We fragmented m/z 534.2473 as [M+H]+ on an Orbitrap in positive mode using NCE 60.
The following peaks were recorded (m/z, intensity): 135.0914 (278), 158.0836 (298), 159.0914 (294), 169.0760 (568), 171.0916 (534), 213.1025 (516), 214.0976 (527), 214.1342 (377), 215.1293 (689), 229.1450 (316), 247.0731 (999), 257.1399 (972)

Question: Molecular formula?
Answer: C30H30F3N5O
Question: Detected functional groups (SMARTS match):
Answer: amide; secondary amine; aniline nitrogen; benzene ring; piperazine; pyrazole; trifluoromethyl
Question: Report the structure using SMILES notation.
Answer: CNC(=O)CCc1cc(-c2ccc(-c3ccc(C(F)(F)F)cc3)cc2)nn1-c1ccc(N2CCNCC2)cc1
Question: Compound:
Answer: ILK-IN-2
